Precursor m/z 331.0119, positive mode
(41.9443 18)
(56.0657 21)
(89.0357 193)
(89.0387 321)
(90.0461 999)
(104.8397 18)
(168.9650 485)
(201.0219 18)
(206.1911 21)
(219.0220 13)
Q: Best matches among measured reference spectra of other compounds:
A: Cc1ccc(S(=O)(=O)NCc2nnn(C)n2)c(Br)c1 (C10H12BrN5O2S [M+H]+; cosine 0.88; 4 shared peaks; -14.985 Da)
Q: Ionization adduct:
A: [M+H]+
Q: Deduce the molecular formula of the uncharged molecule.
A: C12H15BrN2O2S
Q: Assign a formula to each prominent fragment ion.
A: 168.9650 C7H6Br+; 90.0461 C7H6+; 89.0387 C7H5+
Q: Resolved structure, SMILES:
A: CCC(CC#N)NS(=O)(=O)c1cccc(C)c1Br
Q: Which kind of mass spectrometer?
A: Bruker timsTOF Pro 2
Q: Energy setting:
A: 60 eV
Q: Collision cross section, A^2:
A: 158.2
